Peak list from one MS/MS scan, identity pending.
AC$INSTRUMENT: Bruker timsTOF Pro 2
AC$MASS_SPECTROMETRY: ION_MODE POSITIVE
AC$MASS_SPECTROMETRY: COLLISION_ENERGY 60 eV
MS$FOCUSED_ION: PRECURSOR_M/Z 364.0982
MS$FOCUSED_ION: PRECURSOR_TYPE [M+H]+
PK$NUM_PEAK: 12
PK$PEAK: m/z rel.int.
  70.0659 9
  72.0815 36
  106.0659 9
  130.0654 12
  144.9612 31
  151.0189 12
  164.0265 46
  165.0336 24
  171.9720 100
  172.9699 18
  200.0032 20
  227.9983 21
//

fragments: 227.9983 C10H8Cl2NO+; 171.9720 C7H4Cl2N+; 164.0265 C9H7ClN+; 144.9612 C6H3Cl2+; 72.0815 C4H10N+
diagnostic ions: 70.0659 = pyrrolinium (proline/pyrrolidine immonium)
formula: C18H19Cl2N3O
rdbe: 10
smiles: CN(CCc1ccccn1)C1CCN(c2ccc(Cl)c(Cl)c2)C1=O
